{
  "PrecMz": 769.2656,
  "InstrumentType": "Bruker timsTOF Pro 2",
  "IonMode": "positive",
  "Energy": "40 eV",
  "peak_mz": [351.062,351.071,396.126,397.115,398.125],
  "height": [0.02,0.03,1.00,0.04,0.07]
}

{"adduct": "[2M+Na]+", "formula": "C18H20FN5OS", "rdbe": "11", "smiles": "Cc1nc(C(=O)NCC(c2cccs2)N(C)C)nn1-c1ccc(F)cc1", "name": "N-[2-(dimethylamino)-2-(thiophen-2-yl)ethyl]-1-(4-fluorophenyl)-5-methyl-1H-1,2,4-triazole-3-carboxamide"}
